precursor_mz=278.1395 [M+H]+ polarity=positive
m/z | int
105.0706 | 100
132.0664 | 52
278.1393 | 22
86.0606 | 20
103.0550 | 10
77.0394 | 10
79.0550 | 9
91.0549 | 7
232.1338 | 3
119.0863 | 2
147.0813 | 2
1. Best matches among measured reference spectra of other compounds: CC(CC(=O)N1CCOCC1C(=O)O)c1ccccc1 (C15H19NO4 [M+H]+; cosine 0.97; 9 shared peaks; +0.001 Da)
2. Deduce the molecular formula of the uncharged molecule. C15H19NO4
3. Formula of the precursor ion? C15H20NO4+
4. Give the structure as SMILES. CC(CC(=O)N1CCOC(C(=O)O)C1)c1ccccc1
5. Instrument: Bruker timsTOF Pro 2
6. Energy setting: 20/40/60 eV combined
7. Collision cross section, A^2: 160.8
